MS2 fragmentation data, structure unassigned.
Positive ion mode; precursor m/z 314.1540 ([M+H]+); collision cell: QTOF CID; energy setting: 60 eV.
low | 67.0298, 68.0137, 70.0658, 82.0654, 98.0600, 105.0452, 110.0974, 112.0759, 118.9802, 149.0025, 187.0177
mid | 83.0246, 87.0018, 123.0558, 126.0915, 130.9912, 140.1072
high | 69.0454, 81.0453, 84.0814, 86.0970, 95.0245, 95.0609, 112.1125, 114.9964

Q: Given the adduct [M+H]+, what is the neutral mass? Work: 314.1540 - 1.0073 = 313.1467 Da.
Mass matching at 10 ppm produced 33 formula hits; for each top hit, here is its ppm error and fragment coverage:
C12H17F2N7O +1.5 ppm, 54%
C14H23N3O3S +2.3 ppm, 68%
C8H24N7O2PS +5.6 ppm, 65%
The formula C14H23N3O3S best accounts for the observed fragments, at +2.3 ppm and RDBE 5.
Annotated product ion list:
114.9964 C3H3N2OS+, loss of C11H21NO2
112.1125 C7H14N+, loss of C7H10N2O3S
86.0970 C5H12N+, loss of C9H12N2O3S
84.0814 C5H10N+, loss of C9H14N2O3S; tetrahydropyridinium (piperidine type)
69.0454 C3H5N2+, loss of C11H19NO3S
Fragment-to-structure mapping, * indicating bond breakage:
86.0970 *N1CCCCC1
84.0814 *N1CCCCC1
69.0454 *c1nccn1*
Record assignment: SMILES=CC(C)n1ccnc1S(=O)(=O)C(C)C(=O)N1CCCCC1; formula=C14H23N3O3S
